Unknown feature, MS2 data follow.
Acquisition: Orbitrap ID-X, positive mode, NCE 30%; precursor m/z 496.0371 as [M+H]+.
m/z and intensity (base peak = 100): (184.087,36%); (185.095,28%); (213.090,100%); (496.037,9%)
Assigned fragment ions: 213.090 C12H11N3O+; 185.095 C11H11N3+; 184.087 C11H10N3+
Ion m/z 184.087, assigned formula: C11H10N3+
Precursor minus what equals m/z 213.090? C4F9O2S
Elemental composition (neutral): C16H10F9N3O3S
RDBE: 9
Which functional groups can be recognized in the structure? benzene ring; trifluoromethyl
Elucidated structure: FC(F)(C(F)(F)C(F)(F)F)C(F)(F)S(=O)(=O)OC1=CCc2nnc(C)n2-c2ccccc21
